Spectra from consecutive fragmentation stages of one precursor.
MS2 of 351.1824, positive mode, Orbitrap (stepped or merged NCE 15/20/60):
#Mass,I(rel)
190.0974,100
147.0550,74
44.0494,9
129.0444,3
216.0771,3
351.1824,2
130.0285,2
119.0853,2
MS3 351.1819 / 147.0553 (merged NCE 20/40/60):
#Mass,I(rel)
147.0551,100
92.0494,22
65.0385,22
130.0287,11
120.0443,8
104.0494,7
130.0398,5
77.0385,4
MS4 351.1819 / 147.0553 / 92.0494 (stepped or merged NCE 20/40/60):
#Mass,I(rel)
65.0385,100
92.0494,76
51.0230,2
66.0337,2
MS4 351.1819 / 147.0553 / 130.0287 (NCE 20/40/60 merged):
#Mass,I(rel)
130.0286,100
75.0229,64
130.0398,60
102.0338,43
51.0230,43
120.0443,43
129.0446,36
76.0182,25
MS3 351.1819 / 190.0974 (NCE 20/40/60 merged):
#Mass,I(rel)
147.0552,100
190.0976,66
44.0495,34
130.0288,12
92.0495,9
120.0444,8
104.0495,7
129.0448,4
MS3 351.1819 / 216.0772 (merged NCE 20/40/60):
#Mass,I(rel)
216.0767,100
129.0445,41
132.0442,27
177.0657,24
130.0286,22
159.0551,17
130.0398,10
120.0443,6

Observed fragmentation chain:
C20H23N4O2+, minus C12H16N2O gives C8H7N2O+, minus C2HNO gives C6H6N+
C20H23N4O2+, minus C12H16N2O gives C8H7N2O+, minus H3N gives C8H4NO+
C20H23N4O2+, minus C10H11NO gives C10H12N3O+
C20H23N4O2+, minus C9H13N gives C11H10N3O2+
adduct	[M+H]+
formula	C20H22N4O2
smiles	Cc1cccc(CCNC(=O)N(C)Cc2nc3ccccc3c(=O)[nH]2)c1
